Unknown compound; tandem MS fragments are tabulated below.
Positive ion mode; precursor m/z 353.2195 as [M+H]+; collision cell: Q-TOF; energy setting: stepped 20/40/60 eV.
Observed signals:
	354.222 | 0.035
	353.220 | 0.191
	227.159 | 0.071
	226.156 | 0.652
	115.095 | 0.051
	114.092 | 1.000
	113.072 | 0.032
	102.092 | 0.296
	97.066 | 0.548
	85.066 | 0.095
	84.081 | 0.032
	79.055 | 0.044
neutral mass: 352.2111
fragments: 226.156 C11H20N3O2+; 114.092 C6H12NO+; 113.072 C5H9N2O+; 102.092 C5H12NO+; 97.066 C6H9O+; 85.066 C5H9O+; 84.081 C5H10N+; 79.055 C6H7+
formula: C17H28N4O4
rdbe: 6
groups: urea
smiles: CC(C)c1noc(C(NC(=O)NCC2CCCO2)C2CCOCC2)n1
